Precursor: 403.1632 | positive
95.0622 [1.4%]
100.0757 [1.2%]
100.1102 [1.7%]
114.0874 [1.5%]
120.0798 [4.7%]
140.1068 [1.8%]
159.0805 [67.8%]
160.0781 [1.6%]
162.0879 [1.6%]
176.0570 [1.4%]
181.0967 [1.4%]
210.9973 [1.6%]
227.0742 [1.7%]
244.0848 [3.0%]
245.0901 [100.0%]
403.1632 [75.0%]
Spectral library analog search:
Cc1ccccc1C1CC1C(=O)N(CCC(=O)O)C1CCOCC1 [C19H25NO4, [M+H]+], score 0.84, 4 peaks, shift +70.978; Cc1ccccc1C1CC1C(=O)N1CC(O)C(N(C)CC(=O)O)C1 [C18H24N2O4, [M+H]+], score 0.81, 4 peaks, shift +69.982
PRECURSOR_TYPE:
[M+Na]+
Q: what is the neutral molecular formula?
C22H24N2O4
Calc. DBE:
12
Enter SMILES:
CNC(=O)COc1cccc(CC(=O)NC(C)c2oc3ccccc3c2C)c1
MS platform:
Bruker timsTOF Pro 2
CE:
40 eV
CCS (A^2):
188.4
